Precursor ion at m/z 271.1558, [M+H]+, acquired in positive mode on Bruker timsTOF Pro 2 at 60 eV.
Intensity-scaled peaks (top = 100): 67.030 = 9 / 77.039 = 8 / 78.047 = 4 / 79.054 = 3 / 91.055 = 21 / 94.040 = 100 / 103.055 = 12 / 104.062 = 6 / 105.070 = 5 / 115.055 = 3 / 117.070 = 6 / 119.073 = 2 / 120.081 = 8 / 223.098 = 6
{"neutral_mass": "270.1481", "precursor_ion": "C15H19N4O+", "fragments": "223.098 C13H11N4+; 120.081 C8H10N+; 117.070 C9H9+; 104.062 C8H8+; 103.055 C8H7+; 94.040 C4H4N3+; 91.055 C7H7+; 77.039 C6H5+", "diagnostic_ions": "91.055 = benzyl/tropylium; 77.039 = phenyl", "formula": "C15H18N4O", "rdbe": "9", "groups": "amide; aniline nitrogen; benzene ring", "smiles": "CCC(C)c1ccc(NC(=O)c2nccnc2N)cc1", "name": "3-amino-N-[4-(butan-2-yl)phenyl]pyrazine-2-carboxamide"}
